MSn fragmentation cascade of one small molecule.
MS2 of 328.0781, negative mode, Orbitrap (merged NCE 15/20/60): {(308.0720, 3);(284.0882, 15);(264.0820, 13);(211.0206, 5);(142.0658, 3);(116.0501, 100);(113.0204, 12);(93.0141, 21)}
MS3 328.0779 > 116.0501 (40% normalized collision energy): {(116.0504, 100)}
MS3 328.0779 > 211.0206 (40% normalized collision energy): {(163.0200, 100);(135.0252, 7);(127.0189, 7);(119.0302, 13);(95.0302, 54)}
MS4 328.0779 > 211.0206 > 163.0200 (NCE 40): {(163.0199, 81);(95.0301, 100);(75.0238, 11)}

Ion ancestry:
C18H12F2NO3- -(C10H6F2O3)-> C8H6N-
Q: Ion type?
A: [M-H]-
Q: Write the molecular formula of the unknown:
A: C18H13F2NO3
Q: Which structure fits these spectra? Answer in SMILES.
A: O=C(CC(C(=O)O)c1c[nH]c2ccccc12)c1ccc(F)cc1F
Q: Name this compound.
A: Mitochonic acid 5
